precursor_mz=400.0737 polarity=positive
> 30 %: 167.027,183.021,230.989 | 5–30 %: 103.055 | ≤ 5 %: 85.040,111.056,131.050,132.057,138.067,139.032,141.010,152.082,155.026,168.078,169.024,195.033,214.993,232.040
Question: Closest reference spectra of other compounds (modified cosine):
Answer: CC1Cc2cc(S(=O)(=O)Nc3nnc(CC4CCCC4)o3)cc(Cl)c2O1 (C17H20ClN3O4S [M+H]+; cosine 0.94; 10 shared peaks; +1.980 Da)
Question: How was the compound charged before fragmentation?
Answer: [M+H]+
Question: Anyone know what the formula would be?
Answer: C16H18ClN3O5S
Question: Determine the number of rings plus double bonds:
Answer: 9
Question: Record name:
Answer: 4-[(7-chloro-2-methyl-2,3-dihydro-1-benzofuran-5-yl)sulfonyl]-2-(5-methyl-1,3,4-oxadiazol-2-yl)morpholine
Question: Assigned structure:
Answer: Cc1nnc(C2CN(S(=O)(=O)c3cc(Cl)c4c(c3)CC(C)O4)CCO2)o1
Question: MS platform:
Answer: Bruker timsTOF Pro 2
Question: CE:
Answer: 40 eV
Question: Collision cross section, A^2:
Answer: 191.6
